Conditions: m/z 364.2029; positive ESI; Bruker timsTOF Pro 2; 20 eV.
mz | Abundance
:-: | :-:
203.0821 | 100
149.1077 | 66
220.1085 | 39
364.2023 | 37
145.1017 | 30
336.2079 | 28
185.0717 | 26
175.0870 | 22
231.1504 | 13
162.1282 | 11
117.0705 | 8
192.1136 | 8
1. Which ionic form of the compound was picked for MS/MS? [M+H]+
2. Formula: C22H25N3O2
3. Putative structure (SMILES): Cc1ccccc1C1(CNC(=O)N2CCNC(=O)C2c2ccccc2)CC1
4. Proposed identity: N-{[1-(2-methylphenyl)cyclopropyl]methyl}-3-oxo-2-phenylpiperazine-1-carboxamide
